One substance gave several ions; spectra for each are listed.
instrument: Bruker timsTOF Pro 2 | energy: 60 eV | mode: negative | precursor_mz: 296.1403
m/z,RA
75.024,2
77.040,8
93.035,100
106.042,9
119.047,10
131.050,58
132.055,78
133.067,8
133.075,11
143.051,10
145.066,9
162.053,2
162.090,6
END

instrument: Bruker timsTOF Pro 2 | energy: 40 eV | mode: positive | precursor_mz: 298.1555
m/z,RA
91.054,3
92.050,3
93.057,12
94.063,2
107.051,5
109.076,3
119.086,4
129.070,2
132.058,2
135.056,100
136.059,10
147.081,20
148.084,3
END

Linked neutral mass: 297.1476 from 296.1403 as [M-H]-, 297.1482 from 298.1555 as [M+H]+
{"formula": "C17H19N3O2", "fragments": "from the [M-H]- precursor, 133.075 C8H9N2-, 132.055 C7H6N3-, 131.050 C9H7O-, 119.047 C8H7O-, 93.035 C6H5O-", "smiles": "O=C(NCc1cccnc1)N1CCCC1c1ccc(O)cc1"}
